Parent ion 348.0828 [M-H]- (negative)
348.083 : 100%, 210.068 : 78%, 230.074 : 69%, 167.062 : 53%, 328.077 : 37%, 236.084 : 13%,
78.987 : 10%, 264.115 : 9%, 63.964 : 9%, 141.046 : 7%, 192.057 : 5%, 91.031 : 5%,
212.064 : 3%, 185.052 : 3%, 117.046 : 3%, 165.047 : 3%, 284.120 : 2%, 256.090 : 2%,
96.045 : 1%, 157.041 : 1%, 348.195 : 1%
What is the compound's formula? C16H16FN3O3S
Formula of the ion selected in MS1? C16H15FN3O3S-
Which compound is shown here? N-(1,1-dioxo-1lambda6-thiolan-3-yl)-2-[(2-fluorophenyl)amino]pyridine-3-carboxamide
Annotation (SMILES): O=C(NC1CCS(=O)(=O)C1)c1cccnc1Nc1ccccc1F
Which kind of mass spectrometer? Bruker timsTOF Pro 2
Which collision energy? stepped 20/40/60 eV
Collision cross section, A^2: 179.0
